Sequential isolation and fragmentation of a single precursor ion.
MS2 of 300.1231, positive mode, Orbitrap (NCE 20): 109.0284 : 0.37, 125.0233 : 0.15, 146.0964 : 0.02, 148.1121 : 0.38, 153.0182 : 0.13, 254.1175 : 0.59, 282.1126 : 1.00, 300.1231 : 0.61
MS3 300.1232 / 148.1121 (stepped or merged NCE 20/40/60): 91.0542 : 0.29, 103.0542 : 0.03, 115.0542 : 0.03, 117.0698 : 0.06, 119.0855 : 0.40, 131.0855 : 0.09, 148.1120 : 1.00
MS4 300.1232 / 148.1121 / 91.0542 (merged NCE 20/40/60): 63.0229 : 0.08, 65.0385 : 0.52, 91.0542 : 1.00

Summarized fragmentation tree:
C17H18NO4+, minus C7H4O4 gives C10H14N+, minus C3H7N gives C7H7+
Precursor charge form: [M+H]+. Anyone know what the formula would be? C17H17NO4. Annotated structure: O=C(O)Cc1occc1C(=O)N1CCc2ccccc2CC1.
